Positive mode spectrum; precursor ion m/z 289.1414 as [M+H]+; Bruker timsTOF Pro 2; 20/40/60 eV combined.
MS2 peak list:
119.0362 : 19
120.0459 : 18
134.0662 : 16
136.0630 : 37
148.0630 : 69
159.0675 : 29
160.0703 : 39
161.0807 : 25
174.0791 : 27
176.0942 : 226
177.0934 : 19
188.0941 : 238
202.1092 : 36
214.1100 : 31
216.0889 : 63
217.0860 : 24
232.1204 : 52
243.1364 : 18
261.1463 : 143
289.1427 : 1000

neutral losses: CO (carbon monoxide) to 261.1463
formula: C13H16N6O2
smiles: O=C1CN(c2ncnc3c2ncn3C2CC2)CC(CO)N1
